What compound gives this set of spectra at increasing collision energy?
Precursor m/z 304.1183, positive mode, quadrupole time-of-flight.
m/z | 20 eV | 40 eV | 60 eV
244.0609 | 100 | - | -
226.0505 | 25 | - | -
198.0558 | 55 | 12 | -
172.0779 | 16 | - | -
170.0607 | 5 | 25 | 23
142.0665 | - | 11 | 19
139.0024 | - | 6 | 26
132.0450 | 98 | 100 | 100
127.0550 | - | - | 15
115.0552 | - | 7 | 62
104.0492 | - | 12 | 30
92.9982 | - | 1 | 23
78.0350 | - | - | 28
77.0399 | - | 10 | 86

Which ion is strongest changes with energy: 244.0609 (C13H10NO4+) at the low end, 132.0450 (C8H6NO+) at the high end.
{"adduct": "[M+H]+", "fragments": "244.0609 C13H10NO4+, 226.0505 C13H8NO3+, 198.0558 C12H8NO2+, 172.0779 C11H10NO+, 170.0607 C11H8NO+, 142.0665 C10H8N+, 139.0024 C6H3O4+, 132.0450 C8H6NO+", "formula": "C16H17NO5", "smiles": "CC(C)OCc1cccc(NC(=O)c2cc(C(=O)O)co2)c1", "name": "5-({3-[(propan-2-yloxy)methyl]phenyl}carbamoyl)furan-3-carboxylic acid"}
